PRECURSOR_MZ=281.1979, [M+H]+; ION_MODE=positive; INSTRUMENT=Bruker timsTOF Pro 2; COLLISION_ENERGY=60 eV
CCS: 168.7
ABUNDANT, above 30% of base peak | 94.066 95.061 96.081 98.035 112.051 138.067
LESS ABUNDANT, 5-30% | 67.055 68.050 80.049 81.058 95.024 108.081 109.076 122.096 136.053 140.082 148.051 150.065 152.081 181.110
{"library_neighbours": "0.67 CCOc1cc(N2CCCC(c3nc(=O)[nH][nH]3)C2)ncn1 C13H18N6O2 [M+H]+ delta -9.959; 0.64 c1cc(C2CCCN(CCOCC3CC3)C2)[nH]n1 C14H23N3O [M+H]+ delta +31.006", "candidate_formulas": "C14H24N4O2 (+2.5 ppm), C12H29N2O3P (-3.4 ppm), C9H25ClN8 (+5.5 ppm), C13H28O6 (+7.3 ppm); 7 CHNOPSFCl formulas within 10 ppm", "formula": "C14H24N4O2", "fragments": "140.082 C6H10N3O+, 138.067 C6H8N3O+, 112.051 C4H6N3O+, 108.081 C7H10N+, 98.035 C3H4N3O+, 96.081 C6H10N+, 94.066 C6H8N+, 80.049 C5H6N+", "smiles": "CC1(C)CCC(CN2CCCC(c3nc(=O)[nH][nH]3)C2)O1", "name": "5-{1-[(5,5-dimethyloxolan-2-yl)methyl]piperidin-3-yl}-2,3-dihydro-1H-1,2,4-triazol-3-one"}
